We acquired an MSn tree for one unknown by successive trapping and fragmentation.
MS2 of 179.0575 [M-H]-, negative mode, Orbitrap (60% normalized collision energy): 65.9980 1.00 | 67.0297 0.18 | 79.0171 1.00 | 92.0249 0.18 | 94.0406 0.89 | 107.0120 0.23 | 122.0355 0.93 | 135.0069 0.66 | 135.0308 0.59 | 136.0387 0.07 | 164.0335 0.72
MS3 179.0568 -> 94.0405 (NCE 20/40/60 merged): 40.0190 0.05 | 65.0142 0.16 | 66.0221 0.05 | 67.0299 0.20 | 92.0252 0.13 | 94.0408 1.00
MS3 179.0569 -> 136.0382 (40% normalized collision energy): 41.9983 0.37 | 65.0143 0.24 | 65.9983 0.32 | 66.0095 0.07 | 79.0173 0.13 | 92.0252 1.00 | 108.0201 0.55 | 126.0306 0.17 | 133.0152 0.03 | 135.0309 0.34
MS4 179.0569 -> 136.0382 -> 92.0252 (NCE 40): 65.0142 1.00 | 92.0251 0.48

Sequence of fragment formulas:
C7H7N4O2- -(C2H3O)-> C5H4N4O- -(CH2NO)-> C4H2N3-
Question: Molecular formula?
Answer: C7H8N4O2
Question: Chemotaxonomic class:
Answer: Organoheterocyclic compounds > Imidazopyrimidines > Purines and purine derivatives
Question: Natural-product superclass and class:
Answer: Alkaloids > Pseudoalkaloids
Question: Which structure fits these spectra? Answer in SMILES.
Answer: Cn1c(=O)c2[nH]cnc2n(C)c1=O
Question: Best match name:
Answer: theophylline
